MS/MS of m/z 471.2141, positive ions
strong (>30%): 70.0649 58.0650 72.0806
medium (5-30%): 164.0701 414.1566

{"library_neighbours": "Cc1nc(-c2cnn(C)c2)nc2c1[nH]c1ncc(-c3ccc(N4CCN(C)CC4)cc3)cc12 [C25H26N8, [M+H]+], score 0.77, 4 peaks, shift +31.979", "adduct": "[M+H]+", "formula": "C26H26N6O3", "fragments": "72.0806 C4H10N+; 70.0649 C4H8N+; 58.0650 C3H8N+", "groups": "amide, tertiary amine, aniline nitrogen, benzene ring, piperazine, furan, pyrimidine", "smiles": "C=CC(=O)Nc1cccc(Oc2nc(Nc3ccc(N4CCN(C)CC4)cc3)nc3ccoc23)c1", "name": "Poseltinib", "instrument": "Orbitrap ID-X", "collision_energy": "45% (normalized)"}
